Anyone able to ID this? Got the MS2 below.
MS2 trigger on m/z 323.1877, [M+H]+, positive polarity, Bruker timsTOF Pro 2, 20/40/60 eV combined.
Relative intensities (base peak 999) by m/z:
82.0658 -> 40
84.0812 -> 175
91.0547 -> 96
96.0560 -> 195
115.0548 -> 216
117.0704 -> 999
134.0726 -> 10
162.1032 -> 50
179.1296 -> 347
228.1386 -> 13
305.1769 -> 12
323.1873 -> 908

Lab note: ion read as [M+H]+, so M = 323.1877 - 1.0073 = 322.1804 Da.
Elemental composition C19H22N4O (+3.3 ppm, RDBE 11), picked from 23 formulas within 10 ppm.
Explained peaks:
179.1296 C9H15N4+, loss of C10H8O
117.0704 C9H9+, loss of C10H14N4O
115.0548 C9H7+, loss of C10H16N4O
96.0560 C4H6N3+, loss of C15H17NO
84.0812 C5H10N+, loss of C14H13N3O; tetrahydropyridinium (piperidine type)
The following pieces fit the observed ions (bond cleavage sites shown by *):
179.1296 *N1CCC(Nc2cccnn2)CC1
117.0704 *C1CCc2ccccc21
115.0548 *C1CCc2ccccc21
96.0560 *Nc1cccnn1
Annotation: O=C(C1CCc2ccccc21)N1CCC(Nc2cccnn2)CC1, C19H22N4O
